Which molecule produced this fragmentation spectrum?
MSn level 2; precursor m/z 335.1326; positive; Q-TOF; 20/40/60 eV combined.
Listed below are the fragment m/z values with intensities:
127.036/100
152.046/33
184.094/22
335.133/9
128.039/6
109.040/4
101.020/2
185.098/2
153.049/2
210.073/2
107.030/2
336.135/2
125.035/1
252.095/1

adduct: [M+H]+
formula: C16H16F2N4O2
smiles: Cn1ccnc(NC(=O)N(Cc2c(F)cccc2F)C2CC2)c1=O
